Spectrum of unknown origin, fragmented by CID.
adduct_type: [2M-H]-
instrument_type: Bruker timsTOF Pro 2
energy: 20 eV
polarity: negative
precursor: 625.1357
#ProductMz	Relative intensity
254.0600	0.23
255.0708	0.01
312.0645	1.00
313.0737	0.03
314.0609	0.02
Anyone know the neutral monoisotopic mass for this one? 313.0717
What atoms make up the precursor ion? C28H31Cl2N2O10-
MS2 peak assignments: 312.0645 C14H15ClNO5-; 254.0600 C12H13ClNO3-
Elemental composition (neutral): C14H16ClNO5
Putative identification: 2-[2-chloro-4-(oxane-4-amido)phenoxy]acetic acid
Give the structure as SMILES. O=C(O)COc1ccc(NC(=O)C2CCOCC2)cc1Cl
